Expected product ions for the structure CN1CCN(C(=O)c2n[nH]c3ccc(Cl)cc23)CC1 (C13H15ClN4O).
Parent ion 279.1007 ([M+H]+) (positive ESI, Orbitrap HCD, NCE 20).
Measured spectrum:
99.091 [2.4] "C5H11N2+"
101.107 [8.0] "C5H13N2+"
179.001 [5.7] "C8H4ClN2O+"
222.043 [11.7] "C10H9ClN3O+"
236.058 [75.2] "C11H11ClN3O+"
248.059 [2.2] "C12H11ClN3O+"
279.101 [100.0] "C13H16ClN4O+"
